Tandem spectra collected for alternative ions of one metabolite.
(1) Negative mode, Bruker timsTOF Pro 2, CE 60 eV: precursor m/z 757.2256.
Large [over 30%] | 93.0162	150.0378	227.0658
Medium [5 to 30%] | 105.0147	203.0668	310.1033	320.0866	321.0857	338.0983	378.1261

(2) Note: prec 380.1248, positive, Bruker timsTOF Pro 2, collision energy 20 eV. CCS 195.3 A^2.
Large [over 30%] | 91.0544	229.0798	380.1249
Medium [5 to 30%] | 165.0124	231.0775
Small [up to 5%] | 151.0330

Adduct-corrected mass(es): 379.1164 from 757.2256 as [2M-H]-; 379.1175 from 380.1248 as [M+H]+.
Formula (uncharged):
C18H19F2N3O2S
Fragment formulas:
from the [M+H]+ precursor, 229.0798 C13H13N2S+, 91.0544 C7H7+
Suggested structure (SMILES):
Cc1nn(Cc2ccccc2)c2sc(C(=O)NCCC(O)C(F)F)cc12
